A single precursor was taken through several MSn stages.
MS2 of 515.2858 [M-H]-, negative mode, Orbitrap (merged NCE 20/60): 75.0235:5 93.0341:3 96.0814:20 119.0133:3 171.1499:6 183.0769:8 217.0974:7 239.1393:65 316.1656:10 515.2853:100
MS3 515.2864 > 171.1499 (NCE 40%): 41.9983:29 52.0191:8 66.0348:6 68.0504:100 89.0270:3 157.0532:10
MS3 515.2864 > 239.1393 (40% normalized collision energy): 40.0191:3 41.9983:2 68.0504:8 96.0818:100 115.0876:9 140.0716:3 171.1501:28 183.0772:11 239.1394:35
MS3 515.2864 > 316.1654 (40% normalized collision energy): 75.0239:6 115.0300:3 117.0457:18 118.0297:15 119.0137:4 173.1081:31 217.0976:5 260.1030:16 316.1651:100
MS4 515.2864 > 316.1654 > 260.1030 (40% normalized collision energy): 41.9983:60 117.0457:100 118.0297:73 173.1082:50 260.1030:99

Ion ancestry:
C27H39N4O6- -(C18H20N2O5)-> C9H19N2O-
C27H39N4O6- -(C15H20N2O3)-> C12H19N2O3-
C27H39N4O6- -(C10H17NO3)-> C17H22N3O3- -(C4H8)-> C13H14N3O3-
1. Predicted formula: C27H40N4O6
2. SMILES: CCCCN1C(=O)C(=CC=CC2C(=O)N(CCCC)C(=O)N(CCCC)C2=O)C(=O)N(CCCC)C1=O
3. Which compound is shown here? DiBAC4(3)
